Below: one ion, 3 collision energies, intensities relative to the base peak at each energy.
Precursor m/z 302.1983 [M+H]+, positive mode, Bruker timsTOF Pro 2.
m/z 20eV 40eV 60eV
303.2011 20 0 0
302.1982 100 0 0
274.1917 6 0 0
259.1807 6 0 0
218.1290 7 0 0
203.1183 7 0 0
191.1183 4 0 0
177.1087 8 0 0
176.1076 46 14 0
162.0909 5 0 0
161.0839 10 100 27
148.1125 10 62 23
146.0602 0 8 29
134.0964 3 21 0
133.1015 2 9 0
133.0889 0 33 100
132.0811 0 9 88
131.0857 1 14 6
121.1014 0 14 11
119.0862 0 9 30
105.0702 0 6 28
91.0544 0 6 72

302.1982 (C16H24N5O+) is most intense at low collision energy but is overtaken by 133.0889 (C9H11N+) at high collision energy.
{"fragments": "176.1076 C11H14NO+, 148.1125 C10H14N+, 146.0602 C9H8NO+, 134.0964 C9H12N+, 133.0889 C9H11N+, 132.0811 C9H10N+, 121.1014 C9H13+, 119.0862 C9H11+", "formula": "C16H23N5O", "name": "2-(5-tert-butyl-1H-1,2,3,4-tetrazol-1-yl)-N-(2,4,6-trimethylphenyl)acetamide", "smiles": "Cc1cc(C)c(NC(=O)Cn2nnnc2C(C)(C)C)c(C)c1"}
